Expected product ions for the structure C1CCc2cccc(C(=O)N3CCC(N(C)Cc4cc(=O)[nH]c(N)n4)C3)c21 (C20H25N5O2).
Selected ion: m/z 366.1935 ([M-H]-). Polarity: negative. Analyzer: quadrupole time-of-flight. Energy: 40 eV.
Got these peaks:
m/e, rel_int, Annotation
111.056, 10, C5H7N2O-
120.020, 4, C5H2N3O-
123.044, 15, 
135.044, 5, 
151.088, 5, 
153.078, 3, C6H9N4O-
160.076, 11, C10H10NO-
186.093, 2, C12H12NO-
323.187, 8, C19H23N4O-
324.172, 100, 
349.166, 2, C20H21N4O2-
366.193, 68, C20H24N5O2-
CCS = 186.0
